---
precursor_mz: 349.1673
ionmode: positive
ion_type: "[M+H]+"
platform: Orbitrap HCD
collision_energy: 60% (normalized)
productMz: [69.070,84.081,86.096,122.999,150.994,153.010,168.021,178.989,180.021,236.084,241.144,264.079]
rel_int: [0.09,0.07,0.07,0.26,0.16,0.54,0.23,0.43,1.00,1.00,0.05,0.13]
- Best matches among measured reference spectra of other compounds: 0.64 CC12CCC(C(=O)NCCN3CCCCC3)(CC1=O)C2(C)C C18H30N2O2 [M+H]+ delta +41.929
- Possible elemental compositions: C14H26Cl2N6 (+1.2 ppm), C19H25ClN2O2 (-1.2 ppm), C13H26F2O8 (+1.3 ppm), C15H23F3N4S (+1.4 ppm), C20H20N4O2 (+4.0 ppm); 28 CHNOPSFCl formulas within 5 ppm
- Write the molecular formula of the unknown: C19H25ClN2O2
- Fingerprint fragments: 84.081 = tetrahydropyridinium (piperidine type)
- Detected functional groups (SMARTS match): amide; benzene ring; piperidine; aryl chloride
- Putative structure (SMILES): C1CCCCN1C(=O)Cc1c(Cl)cccc1C(=O)N1CCCCC1
- Annotated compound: 2-[2-chloro-6-(piperidine-1-carbonyl)phenyl]-1-(piperidin-1-yl)ethan-1-one
